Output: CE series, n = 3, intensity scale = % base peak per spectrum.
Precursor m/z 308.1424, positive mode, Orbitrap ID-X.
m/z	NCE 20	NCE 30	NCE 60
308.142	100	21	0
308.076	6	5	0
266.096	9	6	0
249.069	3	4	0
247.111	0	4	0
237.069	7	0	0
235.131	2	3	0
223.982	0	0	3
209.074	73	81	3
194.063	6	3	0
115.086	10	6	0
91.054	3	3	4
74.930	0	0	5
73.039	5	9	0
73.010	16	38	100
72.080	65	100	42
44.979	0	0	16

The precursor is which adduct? [M+H]+
Which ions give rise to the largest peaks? 209.074 C10H13N2OS+; 72.080 C4H10N+; 44.979 CHS+
What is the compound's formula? C15H21N3O2S
Propose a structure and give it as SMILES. C1N(CCC)CNC(=S)N1c1ccc(C(=O)OCC)cc1
